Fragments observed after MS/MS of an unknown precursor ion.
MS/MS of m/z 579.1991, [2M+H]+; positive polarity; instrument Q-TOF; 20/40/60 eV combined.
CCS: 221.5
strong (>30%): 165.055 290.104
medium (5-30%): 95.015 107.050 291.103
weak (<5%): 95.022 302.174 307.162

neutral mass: 289.0950
precursor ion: C30H31N2O10+
fragments: 290.104 C15H16NO5+; 165.055 C9H9O3+; 107.050 C7H7O+
diagnostic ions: 107.050 = hydroxybenzyl
formula: C15H15NO5
rdbe: 9
groups: carboxylic acid; amide; benzene ring; furan
smiles: CN(Cc1ccc(OCC(=O)O)cc1)C(=O)c1ccoc1
